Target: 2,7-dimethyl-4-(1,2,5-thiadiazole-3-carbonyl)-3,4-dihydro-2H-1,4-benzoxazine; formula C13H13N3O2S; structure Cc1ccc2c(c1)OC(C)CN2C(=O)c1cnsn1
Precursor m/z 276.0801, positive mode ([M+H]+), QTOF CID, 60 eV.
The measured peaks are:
strong (>30%): 134.060 [C8H8NO+]
medium (5-30%): 77.039 [C6H5+] 79.055 [C6H7+] 84.986 [C2HN2S+] 85.970 94.066 [C6H8N+] 107.049 [C7H7O+] 112.981 [C3HN2OS+] 148.076 [C9H10NO+]
weak (<5%): 91.055 [C7H7+] 93.058 [C6H7N+] 106.065 [C7H8N+] 118.065 [C8H8N+] 120.081 [C8H10N+] 121.065 [C8H9O+] 122.061 [C7H8NO+] 146.061 [C9H8NO+] 147.068 [C9H9NO+] 162.092 [C10H12NO+] 163.100 [C10H13NO+]
